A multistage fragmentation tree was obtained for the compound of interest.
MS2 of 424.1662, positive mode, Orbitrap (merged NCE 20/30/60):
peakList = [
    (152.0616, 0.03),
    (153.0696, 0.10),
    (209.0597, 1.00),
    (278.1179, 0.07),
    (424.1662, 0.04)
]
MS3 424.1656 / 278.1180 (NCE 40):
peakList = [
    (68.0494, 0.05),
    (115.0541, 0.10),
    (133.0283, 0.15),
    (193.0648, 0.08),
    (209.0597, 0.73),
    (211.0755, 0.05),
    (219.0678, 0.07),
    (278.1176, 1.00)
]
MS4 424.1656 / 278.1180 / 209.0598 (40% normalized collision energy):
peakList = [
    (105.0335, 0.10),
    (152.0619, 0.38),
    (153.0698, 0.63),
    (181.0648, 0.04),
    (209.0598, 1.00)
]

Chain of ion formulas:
C26H22N3O3+, minus C8H6N2O gives C18H16NO2+, minus C4H7N gives C14H9O2+
Which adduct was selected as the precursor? [M+H]+
What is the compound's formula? C26H21N3O3
Canonical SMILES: n1c(OC2CCN(C(=O)c3ccccc3C(=O)c3ccccc3)C2)cnc2ccccc12
